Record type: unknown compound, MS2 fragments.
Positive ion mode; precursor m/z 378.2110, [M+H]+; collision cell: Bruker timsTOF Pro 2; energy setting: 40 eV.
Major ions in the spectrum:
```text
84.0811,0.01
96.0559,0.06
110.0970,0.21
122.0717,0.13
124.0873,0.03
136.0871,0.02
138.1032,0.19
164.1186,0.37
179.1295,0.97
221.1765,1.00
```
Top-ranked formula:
C19H25F2N5O
Structure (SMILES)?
CC(C(=O)Nc1cc(F)ccc1F)N1CCCC(c2nncn2C(C)C)C1
